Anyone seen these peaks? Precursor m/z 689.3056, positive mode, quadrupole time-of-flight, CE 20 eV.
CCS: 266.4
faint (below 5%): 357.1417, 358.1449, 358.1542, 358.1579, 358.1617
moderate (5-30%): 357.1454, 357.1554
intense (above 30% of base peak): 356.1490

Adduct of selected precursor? [2M+Na]+
Molecular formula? C19H19N5O
Interpreted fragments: 356.1490 C19H19N5NaO+
